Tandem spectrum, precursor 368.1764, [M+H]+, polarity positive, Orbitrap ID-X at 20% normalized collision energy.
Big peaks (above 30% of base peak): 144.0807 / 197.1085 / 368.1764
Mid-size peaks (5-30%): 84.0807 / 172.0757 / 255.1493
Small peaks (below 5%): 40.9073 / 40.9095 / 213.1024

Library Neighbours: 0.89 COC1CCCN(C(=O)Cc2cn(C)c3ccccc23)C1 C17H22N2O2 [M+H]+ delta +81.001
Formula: C21H22FN3O2
Fragments: 255.1493 C16H19N2O+, 197.1085 C10H14FN2O+, 172.0757 C11H10NO+, 144.0807 C10H10N+, 84.0807 C5H10N+
Smiles: Cn1cc(CC(=O)N2CCC(COc3ccc(F)cn3)C2)c2ccccc21
Name: 1-(3-{[(5-fluoropyridin-2-yl)oxy]methyl}pyrrolidin-1-yl)-2-(1-methyl-1H-indol-3-yl)ethan-1-one
